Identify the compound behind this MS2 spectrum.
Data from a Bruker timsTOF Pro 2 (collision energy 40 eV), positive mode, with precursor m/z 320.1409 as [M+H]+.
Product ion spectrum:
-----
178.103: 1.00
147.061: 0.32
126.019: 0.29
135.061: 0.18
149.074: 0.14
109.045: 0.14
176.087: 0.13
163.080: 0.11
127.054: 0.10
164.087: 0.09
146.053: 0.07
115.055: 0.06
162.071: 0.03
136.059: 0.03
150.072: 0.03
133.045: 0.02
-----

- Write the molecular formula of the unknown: C16H18FN3O3
- Structure, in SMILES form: COc1cc(C(=O)NC2CCN(C)C2c2ccc(F)cc2)on1
